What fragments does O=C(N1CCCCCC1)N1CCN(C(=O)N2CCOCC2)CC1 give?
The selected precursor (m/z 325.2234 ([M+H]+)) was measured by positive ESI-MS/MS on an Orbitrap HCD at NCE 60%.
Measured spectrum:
m/z, Intensity
55.054, 999
70.028, 52
70.065, 46
81.069, 38
83.085, 350
98.096, 230
114.054, 54
126.091, 393
